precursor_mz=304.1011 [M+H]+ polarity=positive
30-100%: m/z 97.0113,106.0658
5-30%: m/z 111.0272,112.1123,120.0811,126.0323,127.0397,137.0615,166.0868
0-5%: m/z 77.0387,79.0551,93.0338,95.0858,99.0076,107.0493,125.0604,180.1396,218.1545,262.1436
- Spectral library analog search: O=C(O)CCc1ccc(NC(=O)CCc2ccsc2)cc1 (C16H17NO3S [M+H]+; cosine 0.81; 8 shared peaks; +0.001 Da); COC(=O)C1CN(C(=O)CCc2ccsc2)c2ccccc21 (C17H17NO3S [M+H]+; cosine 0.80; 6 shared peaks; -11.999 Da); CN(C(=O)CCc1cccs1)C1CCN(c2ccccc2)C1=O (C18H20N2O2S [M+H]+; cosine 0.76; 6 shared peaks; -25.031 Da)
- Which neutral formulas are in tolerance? C11H20F3NOS2 (-0.1 ppm), C16H17NO3S (+3.0 ppm), C7H22N5O2PS2 (-4.7 ppm), C9H17F3N3O3P (-7.1 ppm); 45 CHNOPSFCl formulas within 10 ppm
- What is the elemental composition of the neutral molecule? C16H17NO3S
- Please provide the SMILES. O=C(O)CCc1ccc(NC(=O)CCc2cccs2)cc1
- Name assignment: 3-{4-[3-(thiophen-2-yl)propanamido]phenyl}propanoic acid
- Which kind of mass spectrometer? Bruker timsTOF Pro 2
- Which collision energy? 40 eV
- Collision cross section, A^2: 172.8
